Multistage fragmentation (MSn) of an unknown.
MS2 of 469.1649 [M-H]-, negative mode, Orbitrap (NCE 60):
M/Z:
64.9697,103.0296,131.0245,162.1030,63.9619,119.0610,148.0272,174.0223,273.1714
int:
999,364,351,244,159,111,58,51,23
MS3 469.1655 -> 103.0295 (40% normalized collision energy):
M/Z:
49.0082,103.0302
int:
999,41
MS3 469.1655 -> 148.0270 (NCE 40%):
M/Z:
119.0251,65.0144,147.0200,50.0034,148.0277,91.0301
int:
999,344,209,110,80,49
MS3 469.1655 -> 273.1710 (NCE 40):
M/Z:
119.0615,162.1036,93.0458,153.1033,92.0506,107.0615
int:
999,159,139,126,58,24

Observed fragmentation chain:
C22H25N6O4S- -(C16H22N4O4S)-> C6H3N2-
FORMULA	C22H26N6O4S
SMILES	O=C(C1CCN(S(=O)(=O)c2ccc(-c3ccn[nH]3)o2)CC1)N1CCN(c2ccccn2)CC1
NAME	1-(1-{[5-(1H-PYRAZOL-5-YL)FURAN-2-YL]SULFONYL}PIPERIDINE-4-CARBONYL)-4-(PYRIDIN-2-YL)PIPERAZINE
